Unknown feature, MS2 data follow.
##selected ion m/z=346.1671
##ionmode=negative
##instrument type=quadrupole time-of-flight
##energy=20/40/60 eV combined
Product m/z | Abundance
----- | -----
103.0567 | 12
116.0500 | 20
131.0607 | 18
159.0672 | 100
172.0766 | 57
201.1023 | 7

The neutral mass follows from [M-H]- as 346.1671 + 1.0073 = 347.1744 Da.
Accurate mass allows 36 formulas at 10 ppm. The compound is C20H21N5O (-0.7 ppm, 13 rings plus double bonds).
Proposed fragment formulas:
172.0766 C11H10NO-, loss of C9H10N4
159.0672 C8H7N4-, loss of C12H13NO
103.0567 C8H7-, loss of C12H13N5O
Q: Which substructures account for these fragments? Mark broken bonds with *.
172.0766 *C(=O)NC1CC1c1ccccc1C
159.0672 *n1nnc(-c2ccc(C)cc2)n1
103.0567 *C(*)c1ccccc1C
Assigned: 2-[5-(4-methylphenyl)-2H-1,2,3,4-tetrazol-2-yl]-N-[2-(2-methylphenyl)cyclopropyl]acetamide / C20H21N5O / Cc1ccc(-c2nnn(CC(=O)NC3CC3c3ccccc3C)n2)cc1
